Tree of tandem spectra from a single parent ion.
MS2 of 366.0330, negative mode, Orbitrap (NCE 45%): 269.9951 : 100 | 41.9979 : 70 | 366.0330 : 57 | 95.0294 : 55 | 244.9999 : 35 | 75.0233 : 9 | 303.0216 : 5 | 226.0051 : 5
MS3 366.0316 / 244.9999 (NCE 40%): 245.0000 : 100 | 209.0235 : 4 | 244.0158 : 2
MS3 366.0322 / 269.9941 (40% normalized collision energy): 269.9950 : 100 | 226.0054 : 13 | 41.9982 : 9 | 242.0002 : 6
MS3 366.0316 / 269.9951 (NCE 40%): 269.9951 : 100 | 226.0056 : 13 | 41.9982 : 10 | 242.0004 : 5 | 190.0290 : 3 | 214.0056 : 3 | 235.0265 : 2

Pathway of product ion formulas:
C20H10ClFNO3-, minus C6H5F gives C14H5ClNO3-
{"adduct": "[M-H]-", "formula": "C20H11ClFNO3", "smiles": "c1ccc(F)cc1C(=O)Nc1ccc2c(=O)c3cccc(Cl)c3oc2c1", "name": "N-(5-chloro-9-oxo-9H-xanthen-3-yl)-3-fluorobenzamide"}
